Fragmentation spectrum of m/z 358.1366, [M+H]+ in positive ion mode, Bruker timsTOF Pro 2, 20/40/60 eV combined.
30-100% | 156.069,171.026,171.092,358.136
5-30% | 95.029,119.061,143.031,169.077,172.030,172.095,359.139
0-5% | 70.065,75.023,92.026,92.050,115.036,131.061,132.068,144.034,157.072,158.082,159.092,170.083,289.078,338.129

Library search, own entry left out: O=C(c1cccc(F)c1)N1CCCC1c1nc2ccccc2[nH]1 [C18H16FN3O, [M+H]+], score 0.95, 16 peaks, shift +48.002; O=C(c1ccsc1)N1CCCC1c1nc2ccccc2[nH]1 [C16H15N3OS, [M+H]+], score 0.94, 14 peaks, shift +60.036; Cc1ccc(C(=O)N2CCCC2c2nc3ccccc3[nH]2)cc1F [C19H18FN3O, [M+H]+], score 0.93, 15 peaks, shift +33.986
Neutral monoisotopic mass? 357.1289
Formulas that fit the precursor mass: C14H23N5O2S2 (0.0 ppm), C19H17F2N3O2 (+1.2 ppm), C14H18ClF2N7 (+3.6 ppm), C11H16FN9O4 (-4.5 ppm), C10H20F5N3O5 (-8.4 ppm); 76 CHNOPSFCl formulas within 10 ppm
What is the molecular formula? C19H17F2N3O2
What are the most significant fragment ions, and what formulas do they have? 171.026 C8H5F2O2+; 143.031 C7H5F2O+; 95.029 C6H4F+
Single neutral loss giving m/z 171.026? C11H13N3
Detected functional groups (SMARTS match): amide, benzene ring, pyrrolidine, imidazole
In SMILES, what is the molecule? O=C(c1cccc(OC(F)F)c1)N1CCCC1c1nc2ccccc2[nH]1
